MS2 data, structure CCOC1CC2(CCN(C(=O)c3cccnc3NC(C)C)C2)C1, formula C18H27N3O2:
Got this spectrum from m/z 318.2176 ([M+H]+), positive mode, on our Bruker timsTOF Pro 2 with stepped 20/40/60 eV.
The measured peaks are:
mz;I
93.046;13
104.050;3
121.040;23
123.056;4
145.077;67
156.139;4
163.087;44
276.172;13
318.219;100
